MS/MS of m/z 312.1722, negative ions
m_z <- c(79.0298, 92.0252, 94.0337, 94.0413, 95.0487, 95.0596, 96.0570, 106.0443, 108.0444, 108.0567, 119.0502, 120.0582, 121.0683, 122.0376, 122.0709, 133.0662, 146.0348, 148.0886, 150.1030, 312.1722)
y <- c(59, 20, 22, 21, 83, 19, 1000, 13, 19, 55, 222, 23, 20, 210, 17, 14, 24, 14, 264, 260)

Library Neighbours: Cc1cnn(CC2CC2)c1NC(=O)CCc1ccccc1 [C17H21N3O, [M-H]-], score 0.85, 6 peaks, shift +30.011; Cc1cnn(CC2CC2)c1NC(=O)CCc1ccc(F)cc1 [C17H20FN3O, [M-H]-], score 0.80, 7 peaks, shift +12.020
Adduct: [M-H]-
Formula: C18H23N3O2
Fragments: 150.1030 C8H12N3-; 122.0376 C5H4N3O-; 119.0502 C8H7O-; 108.0567 C5H6N3-; 96.0570 C4H6N3-; 95.0487 C6H7O-; 79.0298 C4H3N2-
Smiles: COc1cccc(CCC(=O)Nc2c(C)cnn2CC2CC2)c1
Instrument: Bruker timsTOF Pro 2
Collision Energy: 40 eV
Ccs: 176.9
